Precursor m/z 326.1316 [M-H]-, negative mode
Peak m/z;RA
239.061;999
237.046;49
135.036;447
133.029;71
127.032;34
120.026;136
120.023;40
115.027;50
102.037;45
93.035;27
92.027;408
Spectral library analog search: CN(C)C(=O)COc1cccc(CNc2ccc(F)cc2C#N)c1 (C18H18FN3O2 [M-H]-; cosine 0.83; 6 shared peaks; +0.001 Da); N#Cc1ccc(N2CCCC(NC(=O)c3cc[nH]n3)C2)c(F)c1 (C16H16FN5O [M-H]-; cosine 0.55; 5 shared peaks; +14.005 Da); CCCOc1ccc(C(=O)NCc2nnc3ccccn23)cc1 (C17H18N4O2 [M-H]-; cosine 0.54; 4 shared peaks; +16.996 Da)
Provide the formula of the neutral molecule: C18H18FN3O2
What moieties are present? amide, aniline nitrogen, nitrile, benzene ring, aryl fluoride
Write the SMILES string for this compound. CN(C)C(=O)COc1cccc(CNc2cccc(F)c2C#N)c1
Any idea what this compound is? 2-(3-{[(2-cyano-3-fluorophenyl)amino]methyl}phenoxy)-N,N-dimethylacetamide
Instrument: Bruker timsTOF Pro 2
Collision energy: 40 eV
Collision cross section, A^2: 176.4
